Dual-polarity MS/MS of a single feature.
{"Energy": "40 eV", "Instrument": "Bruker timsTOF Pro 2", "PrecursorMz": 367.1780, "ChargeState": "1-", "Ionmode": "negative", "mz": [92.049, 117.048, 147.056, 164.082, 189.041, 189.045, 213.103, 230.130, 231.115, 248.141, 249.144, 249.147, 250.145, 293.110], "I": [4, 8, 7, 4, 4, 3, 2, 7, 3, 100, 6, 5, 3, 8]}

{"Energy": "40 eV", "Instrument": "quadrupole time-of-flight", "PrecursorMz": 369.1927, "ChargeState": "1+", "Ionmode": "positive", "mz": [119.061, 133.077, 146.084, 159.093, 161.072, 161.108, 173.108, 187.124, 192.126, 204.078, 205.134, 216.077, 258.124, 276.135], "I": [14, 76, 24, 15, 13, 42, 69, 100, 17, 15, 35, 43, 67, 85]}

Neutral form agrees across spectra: 368.1853 from 367.1780 as [M-H]-, 368.1854 from 369.1927 as [M+H]+.
{"formula": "C20H24N4O3", "fragments": "from the [M+H]+ precursor, 276.135 C14H18N3O3+; 258.124 C14H16N3O2+; 187.124 C12H15N2+; 173.108 C11H13N2+; 133.077 C8H9N2+", "smiles": "C(=O)(NC(=O)CNc1ccccc1N1CCC(O)CC1)Nc1ccccc1"}
